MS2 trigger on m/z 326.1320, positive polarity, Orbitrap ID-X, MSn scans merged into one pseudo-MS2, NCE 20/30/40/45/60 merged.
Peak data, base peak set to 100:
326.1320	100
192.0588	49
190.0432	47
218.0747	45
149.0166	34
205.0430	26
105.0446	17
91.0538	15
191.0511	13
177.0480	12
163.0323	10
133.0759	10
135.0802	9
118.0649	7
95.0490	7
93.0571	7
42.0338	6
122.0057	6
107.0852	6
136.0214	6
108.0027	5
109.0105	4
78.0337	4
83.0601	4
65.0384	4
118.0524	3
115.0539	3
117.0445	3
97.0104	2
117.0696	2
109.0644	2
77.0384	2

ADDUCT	[M+H]+
NEUTRAL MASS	325.1249
PRECURSOR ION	C18H20N3OS+
FRAGMENTS	218.0747 C11H12N3S+, 192.0588 C9H10N3S+, 190.0432 C9H8N3S+
FORMULA	C18H19N3OS
RDBE	11
GROUPS	thioether; benzene ring
SMILES	Cc1ccccc1OCCSc1nnc(C)n1-c1ccccc1
NAME	2-methylphenyl2-[(5-methyl-4-phenyl-4H-1,2,4-triazol-3-yl)thio]ethylether
